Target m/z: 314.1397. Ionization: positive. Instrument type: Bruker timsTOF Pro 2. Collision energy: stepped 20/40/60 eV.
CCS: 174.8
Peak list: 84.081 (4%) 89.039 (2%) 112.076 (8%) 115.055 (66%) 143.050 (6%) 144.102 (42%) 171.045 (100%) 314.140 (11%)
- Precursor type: [M+H]+
- Molecular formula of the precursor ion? C18H20NO4+
- Fragment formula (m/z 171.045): C11H7O2+
- For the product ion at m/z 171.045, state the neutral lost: C7H13NO2
- Which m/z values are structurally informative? 84.081 = tetrahydropyridinium (piperidine type)
- Write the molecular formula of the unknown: C18H19NO4
- Unsaturation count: 10
- Which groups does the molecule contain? ester; amide; phenol; methoxy; benzene ring; piperidine
- 2D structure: COC(=O)C1CCN(C(=O)c2cc3ccccc3cc2O)CC1
- What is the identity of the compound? methyl 1-(3-hydroxynaphthalene-2-carbonyl)piperidine-4-carboxylate
